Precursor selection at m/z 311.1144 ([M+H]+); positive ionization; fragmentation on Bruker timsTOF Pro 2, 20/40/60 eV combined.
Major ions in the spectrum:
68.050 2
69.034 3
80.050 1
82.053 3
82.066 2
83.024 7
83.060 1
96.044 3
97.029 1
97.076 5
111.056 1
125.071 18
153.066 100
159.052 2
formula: C16H14N4O3
smiles: Cc1noc(CCCc2nc(-c3cc4ccccc4o3)no2)n1
